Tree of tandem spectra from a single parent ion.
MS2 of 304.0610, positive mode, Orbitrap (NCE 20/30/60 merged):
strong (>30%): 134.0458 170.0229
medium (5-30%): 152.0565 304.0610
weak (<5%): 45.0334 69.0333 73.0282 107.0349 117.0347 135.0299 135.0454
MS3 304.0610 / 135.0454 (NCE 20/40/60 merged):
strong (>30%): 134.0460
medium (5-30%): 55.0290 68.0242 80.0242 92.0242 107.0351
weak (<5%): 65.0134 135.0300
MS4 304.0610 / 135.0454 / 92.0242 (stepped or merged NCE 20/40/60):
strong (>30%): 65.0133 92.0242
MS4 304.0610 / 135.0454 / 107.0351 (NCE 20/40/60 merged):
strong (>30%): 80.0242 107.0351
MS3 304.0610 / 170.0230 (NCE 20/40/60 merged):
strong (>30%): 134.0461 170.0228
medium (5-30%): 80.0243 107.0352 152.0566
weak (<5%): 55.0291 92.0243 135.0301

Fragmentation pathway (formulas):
C10H12ClFN5O3+, minus C5H4ClN5 gives C5H8FO3+
C10H12ClFN5O3+, minus C5H7FO3 gives C5H5ClN5+
ADDUCT	[M+H]+
FORMULA	C10H11ClFN5O3
CLASS	Purine nucleosides / Purine 2-deoxyribonucleosides
SMILES	Nc1nc(Cl)nc2c1ncn2C1OC(CO)C(O)C1F
NAME	Clofarabine
